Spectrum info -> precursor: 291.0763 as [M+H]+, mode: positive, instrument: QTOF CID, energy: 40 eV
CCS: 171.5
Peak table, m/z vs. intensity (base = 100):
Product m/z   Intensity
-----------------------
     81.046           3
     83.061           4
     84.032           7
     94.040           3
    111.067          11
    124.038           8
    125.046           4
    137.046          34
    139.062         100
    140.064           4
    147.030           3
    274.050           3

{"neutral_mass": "290.0683", "fragments": "274.050 C12H9ClN5O+; 147.030 C6H3N4O+; 111.067 C4H7N4+", "formula": "C12H11ClN6O", "rdbe": "10", "groups": "aniline nitrogen; benzene ring; pyrazole; aryl chloride", "smiles": "CNc1n[nH]c(N)c1-c1nc(-c2cccc(Cl)c2)no1", "name": "4-[3-(3-chlorophenyl)-1,2,4-oxadiazol-5-yl]-N3-methyl-1H-pyrazole-3,5-diamine"}
